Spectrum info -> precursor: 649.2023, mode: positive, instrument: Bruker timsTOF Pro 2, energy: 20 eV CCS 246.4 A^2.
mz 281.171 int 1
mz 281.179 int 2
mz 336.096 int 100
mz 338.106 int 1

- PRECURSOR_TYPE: [2M+Na]+
- Neutral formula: C16H15N3O4
- Main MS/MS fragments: 336.096 C16H15N3NaO4+
- What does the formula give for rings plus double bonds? 11
